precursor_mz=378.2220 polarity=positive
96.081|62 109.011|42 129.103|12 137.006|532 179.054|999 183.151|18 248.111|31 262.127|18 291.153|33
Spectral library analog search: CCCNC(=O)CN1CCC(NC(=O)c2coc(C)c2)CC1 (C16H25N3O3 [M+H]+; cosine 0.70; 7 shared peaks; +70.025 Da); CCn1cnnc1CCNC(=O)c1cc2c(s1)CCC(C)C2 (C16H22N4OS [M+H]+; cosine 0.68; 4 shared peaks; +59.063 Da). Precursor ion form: [M+H]+. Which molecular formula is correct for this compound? C20H31N3O2S. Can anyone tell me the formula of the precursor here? C20H32N3O2S+. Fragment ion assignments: 291.153 C16H23N2OS+; 179.054 C10H11OS+; 137.006 C7H5OS+; 109.011 C6H5S+; 96.081 C6H10N+. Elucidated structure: CCCNC(=O)CN1CCC(NC(=O)c2ccc(SC(C)C)cc2)CC1. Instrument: Bruker timsTOF Pro 2. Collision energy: 40 eV. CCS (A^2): 207.8.
